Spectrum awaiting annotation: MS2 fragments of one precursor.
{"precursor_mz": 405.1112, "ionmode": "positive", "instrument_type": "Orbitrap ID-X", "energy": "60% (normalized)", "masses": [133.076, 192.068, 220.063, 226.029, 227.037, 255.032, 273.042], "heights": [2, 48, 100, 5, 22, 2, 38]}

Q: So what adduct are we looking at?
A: [M+H]+
Q: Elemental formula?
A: C22H17ClN4O2
Q: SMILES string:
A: CC(=O)Nc1ccc(NC(=O)c2nc3ccccn3c2-c2ccc(Cl)cc2)cc1
Q: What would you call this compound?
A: 3-(4-CHLOROPHENYL)-N-(4-ACETAMIDOPHENYL)IMIDAZO[1,2-A]PYRIDINE-2-CARBOXAMIDE
